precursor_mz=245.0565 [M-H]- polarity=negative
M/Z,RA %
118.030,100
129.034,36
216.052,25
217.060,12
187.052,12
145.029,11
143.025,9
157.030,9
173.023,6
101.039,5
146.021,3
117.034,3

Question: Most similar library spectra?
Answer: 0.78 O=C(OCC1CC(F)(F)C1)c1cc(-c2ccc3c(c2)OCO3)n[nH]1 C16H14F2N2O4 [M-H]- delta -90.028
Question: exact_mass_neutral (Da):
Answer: 246.0641
Question: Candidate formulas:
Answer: C12H10N2O4 (-1.1 ppm), C5H16ClN4O3P (-4.4 ppm), C13H11FN2S (+4.4 ppm); 25 CHNOPSFCl formulas within 10 ppm
Question: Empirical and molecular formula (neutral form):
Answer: C12H10N2O4
Question: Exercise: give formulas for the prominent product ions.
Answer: 217.060 C11H9N2O3-; 216.052 C11H8N2O3-; 187.052 C10H7N2O2-; 143.025 C8H3N2O-
Question: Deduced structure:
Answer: COC(=O)c1cc(-c2ccc3c(c2)OCO3)[nH]n1
Question: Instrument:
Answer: Bruker timsTOF Pro 2
Question: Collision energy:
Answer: 40 eV
